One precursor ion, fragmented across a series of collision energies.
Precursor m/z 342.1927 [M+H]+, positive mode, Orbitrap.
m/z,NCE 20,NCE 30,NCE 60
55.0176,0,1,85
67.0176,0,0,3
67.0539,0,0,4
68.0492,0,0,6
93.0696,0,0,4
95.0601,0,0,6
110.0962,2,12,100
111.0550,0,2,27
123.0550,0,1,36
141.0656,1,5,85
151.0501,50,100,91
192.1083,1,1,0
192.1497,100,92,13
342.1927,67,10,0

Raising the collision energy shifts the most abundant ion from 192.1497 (C11H18N3+) to 110.0962 (C7H12N+).
Assign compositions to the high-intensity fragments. 192.1497 C11H18N3+, 151.0501 C7H7N2O2+, 123.0550 C6H7N2O+, 111.0550 C5H7N2O+, 110.0962 C7H12N+. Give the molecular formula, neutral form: C18H23N5O2. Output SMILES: Cc1cnn(C2CC3CCC(C2)N3C(=O)Cn2cnc(C)cc2=O)c1.
